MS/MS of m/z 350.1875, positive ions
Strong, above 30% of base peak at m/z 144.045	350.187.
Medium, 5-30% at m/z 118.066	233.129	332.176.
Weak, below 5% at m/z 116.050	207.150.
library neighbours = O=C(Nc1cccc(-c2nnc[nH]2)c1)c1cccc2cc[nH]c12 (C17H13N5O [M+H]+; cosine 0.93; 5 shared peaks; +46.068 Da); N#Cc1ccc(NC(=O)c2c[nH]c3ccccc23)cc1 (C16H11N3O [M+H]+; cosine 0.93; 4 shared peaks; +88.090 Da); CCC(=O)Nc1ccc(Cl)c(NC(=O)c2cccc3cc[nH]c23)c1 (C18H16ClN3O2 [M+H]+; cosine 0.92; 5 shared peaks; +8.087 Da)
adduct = [M+H]+
neutral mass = 349.1790
candidate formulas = C9H26F2N7O3P (-0.2 ppm), C21H23N3O2 (+3.4 ppm), C13H27N5O4S (+5.3 ppm), C15H28ClN3O4 (+9.7 ppm); 37 CHNOPSFCl formulas within 10 ppm
formula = C21H23N3O2
precursor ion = C21H24N3O2+
fragments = 332.176 C21H22N3O+; 233.129 C13H17N2O2+; 144.045 C9H6NO+
groups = amide, benzene ring, indole
smiles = Cc1ccc(NC(=O)c2cccc3cc[nH]c23)cc1NC(=O)C(C)(C)C
name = N-[3-(2,2-dimethylpropanamido)-4-methylphenyl]-1H-indole-7-carboxamide
instrument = Bruker timsTOF Pro 2
collision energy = 20 eV
ccs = 191.1
